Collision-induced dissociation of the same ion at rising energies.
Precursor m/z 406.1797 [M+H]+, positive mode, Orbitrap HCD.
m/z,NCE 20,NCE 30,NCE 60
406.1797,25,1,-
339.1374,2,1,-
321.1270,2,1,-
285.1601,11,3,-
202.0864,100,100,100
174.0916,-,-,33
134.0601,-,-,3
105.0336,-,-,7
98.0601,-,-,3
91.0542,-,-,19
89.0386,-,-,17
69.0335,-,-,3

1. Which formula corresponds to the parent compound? C20H27N3O4S
2. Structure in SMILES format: O=C1CCCN1Cc1ccc(C(=O)N2CCCC(N3CCCS3(=O)=O)C2)cc1
